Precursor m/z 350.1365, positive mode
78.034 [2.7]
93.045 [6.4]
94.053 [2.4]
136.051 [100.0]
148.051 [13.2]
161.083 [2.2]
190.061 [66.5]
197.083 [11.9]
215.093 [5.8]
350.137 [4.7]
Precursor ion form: [M+H]+. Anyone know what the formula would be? C17H15N7O2. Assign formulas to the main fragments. 215.093 C11H11N4O+; 197.083 C11H9N4+; 190.061 C9H8N3O2+; 148.051 C7H6N3O+; 136.051 C6H6N3O+. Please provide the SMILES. O=C(CCn1nc2ccccn2c1=O)Nc1ccc(-n2nccn2)cc1. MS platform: Bruker timsTOF Pro 2. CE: 20/40/60 eV combined. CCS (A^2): 186.2.
